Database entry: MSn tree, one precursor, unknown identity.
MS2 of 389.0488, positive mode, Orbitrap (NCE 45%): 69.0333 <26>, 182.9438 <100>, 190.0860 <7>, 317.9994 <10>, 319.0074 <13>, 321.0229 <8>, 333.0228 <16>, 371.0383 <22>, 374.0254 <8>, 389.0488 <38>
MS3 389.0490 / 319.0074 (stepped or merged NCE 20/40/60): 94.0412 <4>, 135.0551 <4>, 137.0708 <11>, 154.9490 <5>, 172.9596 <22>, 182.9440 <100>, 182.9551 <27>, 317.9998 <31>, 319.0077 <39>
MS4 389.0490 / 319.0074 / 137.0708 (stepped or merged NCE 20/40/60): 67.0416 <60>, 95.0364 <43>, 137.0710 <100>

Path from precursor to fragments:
C18H18BrN2O3+, minus C4H6O gives C14H12BrN2O2+, minus C7H3BrO gives C7H9N2O+
ADDUCT	[M+H]+
FORMULA	C18H17BrN2O3
SMILES	COc1cc(NC(=O)c2cccc(Br)c2)ccc1N1CCCC1=O
